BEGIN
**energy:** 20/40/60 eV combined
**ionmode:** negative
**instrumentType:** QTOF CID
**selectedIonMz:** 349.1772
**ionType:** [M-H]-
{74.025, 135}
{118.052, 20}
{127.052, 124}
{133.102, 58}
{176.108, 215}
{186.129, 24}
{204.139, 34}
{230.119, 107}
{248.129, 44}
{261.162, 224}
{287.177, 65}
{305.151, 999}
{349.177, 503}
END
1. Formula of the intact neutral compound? C18H26N2O5
2. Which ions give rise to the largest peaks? 305.151 C16H21N2O4-; 261.162 C15H21N2O2-; 176.108 C11H14NO-
3. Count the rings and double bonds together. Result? 7
4. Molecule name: 2-[(2S)-2-[(4-tert-butylphenyl)formamido]propanamido]-3-hydroxybutanoic acid
5. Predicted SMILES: CC(NC(=O)c1ccc(C(C)(C)C)cc1)C(=O)NC(C(=O)O)C(C)O
